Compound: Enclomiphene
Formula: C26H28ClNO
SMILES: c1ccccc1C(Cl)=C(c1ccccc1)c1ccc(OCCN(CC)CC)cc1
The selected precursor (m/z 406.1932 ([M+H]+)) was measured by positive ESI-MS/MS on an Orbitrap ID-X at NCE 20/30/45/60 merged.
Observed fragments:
{44.0493, 18} (C2H6N+) | {58.0648, 30} (C3H8N+) | {72.0804, 23} (C4H10N+) | {86.0960, 3} (C5H12N+) | {100.1116, 100} (C6H14N+) | {178.0774, 3} (C14H10+) | {297.1272, 4} (C22H17O+) | {406.1932, 95} (C26H29ClNO+)
